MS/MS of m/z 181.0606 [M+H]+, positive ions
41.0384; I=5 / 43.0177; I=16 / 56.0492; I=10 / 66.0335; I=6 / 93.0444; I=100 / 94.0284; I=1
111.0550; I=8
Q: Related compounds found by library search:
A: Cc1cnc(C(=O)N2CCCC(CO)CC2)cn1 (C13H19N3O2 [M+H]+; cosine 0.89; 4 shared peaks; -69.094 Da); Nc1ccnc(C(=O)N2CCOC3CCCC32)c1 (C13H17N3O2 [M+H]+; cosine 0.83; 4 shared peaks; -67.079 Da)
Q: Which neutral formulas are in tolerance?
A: C6H10F2N2S (+0.3 ppm), C8H8N2O3 (-0.9 ppm)
Q: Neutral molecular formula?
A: C8H8N2O3
Q: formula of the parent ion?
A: C8H9N2O3+
Q: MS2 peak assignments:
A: 111.0550 C5H7N2O+, 93.0444 C5H5N2+, 43.0177 C2H3O+
Q: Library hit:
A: 6-Acetamidopicolinic acid
Q: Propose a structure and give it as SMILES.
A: CC(=O)Nc1cccc(C(=O)O)n1
Q: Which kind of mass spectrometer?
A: Orbitrap ID-X
Q: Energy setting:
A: NCE 60
